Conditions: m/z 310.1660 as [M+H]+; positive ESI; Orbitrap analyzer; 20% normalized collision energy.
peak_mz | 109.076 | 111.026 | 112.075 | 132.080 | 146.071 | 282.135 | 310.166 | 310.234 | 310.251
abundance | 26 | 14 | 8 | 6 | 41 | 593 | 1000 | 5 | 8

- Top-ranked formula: C17H19N5O
- Identify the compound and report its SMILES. Cc1nn(C)cc1Cc1nc(C2(c3ccncc3)CCC2)no1
